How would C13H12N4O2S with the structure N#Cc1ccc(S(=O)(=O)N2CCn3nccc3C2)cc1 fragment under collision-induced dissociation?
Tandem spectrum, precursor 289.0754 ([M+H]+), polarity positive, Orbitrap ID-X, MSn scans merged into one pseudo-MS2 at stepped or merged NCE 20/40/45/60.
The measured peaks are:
<peaks>
41.0386[4];
42.0338[8];
66.0337[4];
67.0415[7];
68.0367[6];
68.0494[14];
69.0446[10];
79.0208[10];
81.0445[11];
93.0446[14];
94.0523[23];
95.0603[100];
96.0679[25];
99.0549[4];
120.0440[5];
122.0711[53];
123.0787[9];
130.0396[8];
165.9955[4];
289.0756[87]
</peaks>
